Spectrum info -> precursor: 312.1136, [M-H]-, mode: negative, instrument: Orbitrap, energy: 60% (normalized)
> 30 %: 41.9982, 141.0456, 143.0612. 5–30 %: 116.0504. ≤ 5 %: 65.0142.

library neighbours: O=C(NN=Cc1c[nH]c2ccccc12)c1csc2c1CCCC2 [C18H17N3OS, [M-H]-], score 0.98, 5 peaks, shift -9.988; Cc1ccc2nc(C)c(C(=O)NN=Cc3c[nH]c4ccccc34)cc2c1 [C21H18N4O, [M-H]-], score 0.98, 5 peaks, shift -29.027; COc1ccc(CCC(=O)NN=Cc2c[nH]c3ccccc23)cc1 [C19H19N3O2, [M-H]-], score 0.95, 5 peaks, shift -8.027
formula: C20H15N3O
fragments: 143.0612 C9H7N2-, 141.0456 C9H5N2-, 41.9982 CNO-
smiles: c1cc(C(=O)NN=Cc2c[nH]c3ccccc23)c2ccccc2c1
